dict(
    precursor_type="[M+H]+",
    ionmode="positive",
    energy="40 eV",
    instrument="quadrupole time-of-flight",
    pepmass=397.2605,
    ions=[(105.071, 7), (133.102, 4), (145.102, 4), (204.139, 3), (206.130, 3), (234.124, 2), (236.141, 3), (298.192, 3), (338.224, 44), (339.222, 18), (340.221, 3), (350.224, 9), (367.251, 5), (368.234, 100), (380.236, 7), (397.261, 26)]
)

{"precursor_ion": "C23H33N4O2+", "fragments": "368.234 C22H30N3O2+; 350.224 C22H28N3O+; 339.222 C20H27N4O+; 338.224 C21H28N3O+; 105.071 C8H9+", "formula": "C23H32N4O2", "rdbe": "10", "smiles": "CN(C(=O)Cn1cnc2c1CCNC21CCOCC1)C(C)Cc1ccccc1C"}
